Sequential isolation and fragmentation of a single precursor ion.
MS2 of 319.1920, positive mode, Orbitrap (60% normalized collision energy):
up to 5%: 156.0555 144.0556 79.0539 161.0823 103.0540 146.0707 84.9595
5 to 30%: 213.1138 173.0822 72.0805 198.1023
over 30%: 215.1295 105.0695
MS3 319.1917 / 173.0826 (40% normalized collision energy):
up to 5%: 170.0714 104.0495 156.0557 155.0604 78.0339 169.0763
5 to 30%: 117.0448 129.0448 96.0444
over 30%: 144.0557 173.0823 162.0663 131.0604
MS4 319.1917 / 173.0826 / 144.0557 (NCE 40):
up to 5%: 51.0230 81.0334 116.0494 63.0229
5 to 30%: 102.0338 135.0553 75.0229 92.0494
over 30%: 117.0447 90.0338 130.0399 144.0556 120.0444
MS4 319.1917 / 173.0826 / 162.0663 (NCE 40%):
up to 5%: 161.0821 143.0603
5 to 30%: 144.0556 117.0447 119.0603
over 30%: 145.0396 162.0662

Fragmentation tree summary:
C20H23N4+, minus C11H14 gives C9H9N4+, minus CH3N gives C8H6N3+
1. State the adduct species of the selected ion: [M+H]+
2. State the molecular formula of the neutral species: C20H22N4
3. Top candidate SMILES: CC(Nc1nc(N2CCCC2)nc2ccccc12)c1ccccc1
4. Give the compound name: importazole
